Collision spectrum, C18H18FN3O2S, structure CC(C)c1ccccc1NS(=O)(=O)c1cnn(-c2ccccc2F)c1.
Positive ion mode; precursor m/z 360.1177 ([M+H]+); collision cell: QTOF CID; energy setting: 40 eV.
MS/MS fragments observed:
m/z 93.058 | abundance 40 | id C6H7N+ / m/z 106.065 | abundance 47 / m/z 120.081 | abundance 470 / m/z 122.040 | abundance 30 / m/z 134.097 | abundance 34 / m/z 135.048 | abundance 100 / m/z 135.105 | abundance 77 | id C9H13N+ / m/z 161.051 | abundance 88 | id C9H6FN2+ / m/z 162.060 | abundance 999 / m/z 360.117 | abundance 26 | id C18H19FN3O2S+
Ion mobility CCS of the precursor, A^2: 182.7
